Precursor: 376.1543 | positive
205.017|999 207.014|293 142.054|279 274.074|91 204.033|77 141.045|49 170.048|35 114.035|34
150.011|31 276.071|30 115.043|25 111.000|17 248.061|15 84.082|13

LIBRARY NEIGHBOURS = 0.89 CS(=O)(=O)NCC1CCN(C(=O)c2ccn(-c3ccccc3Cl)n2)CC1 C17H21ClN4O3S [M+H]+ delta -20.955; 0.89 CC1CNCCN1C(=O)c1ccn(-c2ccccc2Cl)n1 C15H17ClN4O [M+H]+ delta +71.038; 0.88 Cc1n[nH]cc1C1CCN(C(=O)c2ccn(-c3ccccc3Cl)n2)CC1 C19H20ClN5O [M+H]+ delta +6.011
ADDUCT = [M+H]+
FORMULA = C18H22ClN5O2
FRAGMENTS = 274.074 C14H13ClN3O+, 205.017 C10H6ClN2O+, 204.033 C10H7ClN3+, 141.045 C9H5N2+
SMILES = CC(C)(C(N)=O)N1CCN(C(=O)c2ccn(-c3cccc(Cl)c3)n2)CC1
INSTRUMENT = Bruker timsTOF Pro 2
COLLISION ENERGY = 60 eV
CCS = 195.7
